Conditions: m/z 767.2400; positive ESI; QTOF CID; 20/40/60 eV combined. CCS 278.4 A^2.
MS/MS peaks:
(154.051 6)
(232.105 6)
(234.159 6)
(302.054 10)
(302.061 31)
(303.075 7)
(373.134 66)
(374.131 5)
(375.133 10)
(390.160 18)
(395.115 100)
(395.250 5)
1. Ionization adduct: [2M+Na]+
2. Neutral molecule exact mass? 372.1256
3. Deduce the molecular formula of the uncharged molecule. C18H20N4O3S
4. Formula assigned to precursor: C36H40N8NaO6S2+
5. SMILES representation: CC(=O)Nc1nc(C(=O)Nc2cc(C(=O)NCC3CC3)ccc2C)cs1
